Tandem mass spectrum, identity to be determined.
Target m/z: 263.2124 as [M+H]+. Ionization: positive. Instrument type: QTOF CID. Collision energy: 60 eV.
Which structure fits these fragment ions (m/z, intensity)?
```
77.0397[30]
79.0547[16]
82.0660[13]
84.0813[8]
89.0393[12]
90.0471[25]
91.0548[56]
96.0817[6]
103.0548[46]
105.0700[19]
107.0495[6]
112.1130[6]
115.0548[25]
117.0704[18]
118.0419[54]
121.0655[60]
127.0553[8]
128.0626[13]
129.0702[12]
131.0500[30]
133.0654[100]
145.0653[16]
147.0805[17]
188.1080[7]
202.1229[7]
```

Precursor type [M+H]+; M(neutral) = 263.2124 - 1.0073 = 262.2051 Da.
Q: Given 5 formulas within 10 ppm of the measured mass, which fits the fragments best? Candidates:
C13H27FN2O2 -2.0 ppm, 7%
C16H26N2O +2.3 ppm, 81%
C14H31O2P -4.0 ppm, 0%
C9H23FN8 +8.2 ppm, 14%
Unlike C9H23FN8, C16H26N2O can explain m/z 121.0655, namely as C8H9O+.
With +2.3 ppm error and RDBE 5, C16H26N2O fits the fragments better than the alternatives.
Going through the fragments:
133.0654 C9H9O+, loss of C7H18N2
131.0500 C9H7O+, loss of C7H20N2
121.0655 C8H9O+, loss of C8H18N2
118.0419 C8H6O+, loss of C8H21N2
103.0548 C8H7+, loss of C8H20N2O
91.0548 C7H7+, loss of C9H20N2O; benzyl/tropylium
77.0397 C6H5+, loss of C10H22N2O; phenyl
Top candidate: 1-[4-(4-methoxyphenyl)piperidin-1-yl]-2-methylpropan-2-amine, C16H26N2O, SMILES COc1ccc(C2CCN(CC(C)(C)N)CC2)cc1
